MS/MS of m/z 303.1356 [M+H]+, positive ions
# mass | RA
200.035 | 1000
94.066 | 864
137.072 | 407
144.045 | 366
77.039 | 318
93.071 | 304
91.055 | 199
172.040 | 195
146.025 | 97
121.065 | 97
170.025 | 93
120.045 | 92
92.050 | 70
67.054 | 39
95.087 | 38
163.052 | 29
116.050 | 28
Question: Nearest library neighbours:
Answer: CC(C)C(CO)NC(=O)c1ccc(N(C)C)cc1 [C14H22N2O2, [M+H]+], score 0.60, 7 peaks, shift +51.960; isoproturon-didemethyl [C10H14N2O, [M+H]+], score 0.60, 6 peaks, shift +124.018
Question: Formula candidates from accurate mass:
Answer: C19H17F3 (+0.3 ppm), C17H14N6 (+1.1 ppm), C10H24Cl2N4O2 (+2.3 ppm), C16H18N2O4 (+5.5 ppm), C11H19ClN6O2 (+8.3 ppm); 38 CHNOPSFCl formulas within 10 ppm
Question: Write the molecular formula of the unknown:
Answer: C16H18N2O4
Question: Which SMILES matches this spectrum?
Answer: NC(=O)c1cccc(NC(=O)C2(C(=O)O)CC3(CCC3)C2)c1
Question: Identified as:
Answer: 2-[(3-carbamoylphenyl)carbamoyl]spiro[3.3]heptane-2-carboxylic acid
Question: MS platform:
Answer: Bruker timsTOF Pro 2
Question: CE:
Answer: 40 eV
Question: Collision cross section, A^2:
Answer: 177.0
